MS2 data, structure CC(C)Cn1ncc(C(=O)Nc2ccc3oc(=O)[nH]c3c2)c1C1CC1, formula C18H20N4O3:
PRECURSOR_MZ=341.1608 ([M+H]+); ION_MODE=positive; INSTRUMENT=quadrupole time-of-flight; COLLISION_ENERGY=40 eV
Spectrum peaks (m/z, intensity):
[80.050,16%];[81.048,3%];[107.061,36%] C6H7N2+;[108.045,7%] C6H6NO+;[109.076,4%] C6H9N2+;[135.056,100%] C7H7N2O+;[151.051,11%] C7H7N2O2+;[163.124,8%] C10H15N2+;[189.030,2%];[191.118,33%] C11H15N2O+;[285.099,3%] C14H13N4O3+
Collision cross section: 189.2
